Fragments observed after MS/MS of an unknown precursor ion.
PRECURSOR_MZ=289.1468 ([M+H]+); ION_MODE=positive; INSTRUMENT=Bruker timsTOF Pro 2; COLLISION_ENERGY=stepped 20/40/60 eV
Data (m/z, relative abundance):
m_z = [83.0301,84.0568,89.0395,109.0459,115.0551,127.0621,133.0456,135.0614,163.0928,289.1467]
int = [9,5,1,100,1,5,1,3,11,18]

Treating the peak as [M+H]+ leaves a neutral of 289.1468 - 1.0073 = 288.1395 Da.
Formula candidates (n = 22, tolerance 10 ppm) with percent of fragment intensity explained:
C12H18F2N4O2 -0.9 ppm, 94%
C15H17FN4O +3.1 ppm, 96%
C12H21FN4OS -8.6 ppm, 94%
Fragment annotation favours C15H17FN4O, with a +3.1 ppm error and RDBE of 9.
Can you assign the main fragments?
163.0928 C11H12F+, loss of C4H6N4O
127.0621 C4H7N4O+, loss of C11H11F
109.0459 C7H6F+, loss of C8H12N4O; fluorobenzyl
84.0568 C3H6N3+, loss of C12H12FNO
Product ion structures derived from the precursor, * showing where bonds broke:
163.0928 *CC1(c2cccc(F)c2)CCC1
127.0621 *NC(=O)c1ncnn1C
84.0568 *c1ncnn1C
Output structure Cn1ncnc1C(=O)NCC1(c2cccc(F)c2)CCC1, formula C15H17FN4O.
